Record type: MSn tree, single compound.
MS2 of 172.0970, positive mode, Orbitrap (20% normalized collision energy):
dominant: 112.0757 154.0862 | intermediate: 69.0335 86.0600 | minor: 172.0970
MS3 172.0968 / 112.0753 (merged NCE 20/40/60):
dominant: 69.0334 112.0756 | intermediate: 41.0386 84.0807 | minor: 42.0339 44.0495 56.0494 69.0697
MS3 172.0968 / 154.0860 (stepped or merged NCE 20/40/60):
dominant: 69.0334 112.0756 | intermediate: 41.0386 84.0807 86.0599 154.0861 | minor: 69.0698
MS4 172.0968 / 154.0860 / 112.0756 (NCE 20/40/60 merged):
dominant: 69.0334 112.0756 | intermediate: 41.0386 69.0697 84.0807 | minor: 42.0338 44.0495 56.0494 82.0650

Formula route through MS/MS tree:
C8H14NO3+, minus C2H4O2 gives C6H10NO+
C8H14NO3+, minus H2O gives C8H12NO2+, minus C2H2O gives C6H10NO+
Q: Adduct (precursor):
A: [M+H]+
Q: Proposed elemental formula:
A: C8H13NO3
Q: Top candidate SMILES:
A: CC(CC(=O)O)N1CCCC1=O
